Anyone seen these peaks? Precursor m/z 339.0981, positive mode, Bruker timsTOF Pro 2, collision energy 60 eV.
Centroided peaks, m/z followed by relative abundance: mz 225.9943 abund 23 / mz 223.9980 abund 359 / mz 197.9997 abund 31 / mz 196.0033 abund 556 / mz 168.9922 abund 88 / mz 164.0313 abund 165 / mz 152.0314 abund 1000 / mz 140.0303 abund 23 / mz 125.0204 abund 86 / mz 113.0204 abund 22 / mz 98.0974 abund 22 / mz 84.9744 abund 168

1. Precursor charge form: [M+H]+
2. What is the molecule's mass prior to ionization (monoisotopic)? 338.0901
3. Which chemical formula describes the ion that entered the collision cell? C16H17F2N2O2S+
4. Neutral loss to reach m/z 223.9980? C6H13NO
5. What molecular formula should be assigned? C16H16F2N2O2S
6. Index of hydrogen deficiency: 9
7. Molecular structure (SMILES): CC1CN(C(=O)c2csc(-c3c(F)cccc3F)n2)CC(C)O1
